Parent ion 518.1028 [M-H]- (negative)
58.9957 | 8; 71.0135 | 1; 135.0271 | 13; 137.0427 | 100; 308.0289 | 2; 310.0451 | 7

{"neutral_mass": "519.1093", "formula": "C29H26ClNO2S2", "smiles": "Clc1ccc2c(C=Cc3ccc(C(SCCC(=O)O)SCCc4ccccc4)cc3)ccnc2c1", "instrument": "Orbitrap ID-X", "collision_energy": "NCE 20"}
